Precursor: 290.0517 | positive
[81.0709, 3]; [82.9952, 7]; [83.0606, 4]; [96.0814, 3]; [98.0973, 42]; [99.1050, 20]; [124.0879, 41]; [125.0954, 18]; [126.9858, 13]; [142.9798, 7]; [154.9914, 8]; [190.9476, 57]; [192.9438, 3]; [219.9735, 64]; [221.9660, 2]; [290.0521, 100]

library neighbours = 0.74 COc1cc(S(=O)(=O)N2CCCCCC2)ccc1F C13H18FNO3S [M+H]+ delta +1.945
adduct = [M+H]+
formula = C11H15NO4S2
fragments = 219.9735 C6H6NO4S2+, 190.9476 C5H3O4S2+, 98.0973 C6H12N+
smiles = s1cc(S(=O)(=O)N2CCC(C)(C)C2)cc1C(=O)O
instrument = Bruker timsTOF Pro 2
collision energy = stepped 20/40/60 eV
ccs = 162.1
